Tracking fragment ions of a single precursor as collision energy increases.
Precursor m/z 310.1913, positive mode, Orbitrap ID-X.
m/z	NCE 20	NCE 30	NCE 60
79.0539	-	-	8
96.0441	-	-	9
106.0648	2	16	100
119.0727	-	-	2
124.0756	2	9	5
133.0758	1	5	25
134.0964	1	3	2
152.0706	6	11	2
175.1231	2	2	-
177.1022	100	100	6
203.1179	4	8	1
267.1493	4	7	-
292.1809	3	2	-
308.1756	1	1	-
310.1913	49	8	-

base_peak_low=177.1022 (C10H13N2O+); base_peak_high=106.0648 (C7H8N+)
{"adduct": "[M+H]+", "fragments": "177.1022 C10H13N2O+; 133.0758 C8H9N2+; 106.0648 C7H8N+", "formula": "C19H23N3O", "smiles": "CCc1cccnc1C(=O)N1CCN(c2cccc(C)c2)CC1"}
